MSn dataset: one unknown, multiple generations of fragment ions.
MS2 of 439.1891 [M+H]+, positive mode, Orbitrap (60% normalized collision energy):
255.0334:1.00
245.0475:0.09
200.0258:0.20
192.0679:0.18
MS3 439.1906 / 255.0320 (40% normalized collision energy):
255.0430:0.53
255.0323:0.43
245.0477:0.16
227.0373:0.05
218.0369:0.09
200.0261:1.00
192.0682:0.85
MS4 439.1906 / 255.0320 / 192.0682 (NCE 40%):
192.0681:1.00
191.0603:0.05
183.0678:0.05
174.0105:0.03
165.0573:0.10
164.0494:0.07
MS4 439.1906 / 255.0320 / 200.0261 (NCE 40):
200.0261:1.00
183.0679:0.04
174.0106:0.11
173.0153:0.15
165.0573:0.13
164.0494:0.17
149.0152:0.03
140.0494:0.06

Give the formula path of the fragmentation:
C24H28ClN4O2+, minus C10H20N2O gives C14H8ClN2O+, minus CClO gives C13H8N2+
C24H28ClN4O2+, minus C10H20N2O gives C14H8ClN2O+, minus C2HNO gives C12H7ClN+
Formula: C24H27ClN4O2
Smiles: O=C(c1ccc2ncn(-c3ccc(Cl)cc3)c2c1)N1CCCN(CC2CCCO2)CC1
